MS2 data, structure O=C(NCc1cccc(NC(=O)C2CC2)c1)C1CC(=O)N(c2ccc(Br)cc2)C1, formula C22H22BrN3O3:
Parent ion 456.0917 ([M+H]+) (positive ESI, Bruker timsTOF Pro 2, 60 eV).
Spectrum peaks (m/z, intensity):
mz_values = np.array([77.0390, 79.0545, 91.0551, 104.0503, 105.0580, 106.0656, 118.0660, 128.0640, 129.0705, 130.0654, 131.0735, 131.0867, 132.0453, 132.0805, 146.0604, 146.0969, 159.0682, 174.0914, 183.9761])
intensity_values = np.array([3, 3, 3, 8, 10, 54, 3, 3, 6, 6, 11, 4, 16, 10, 23, 10, 5, 11, 100])
CCS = 199.4
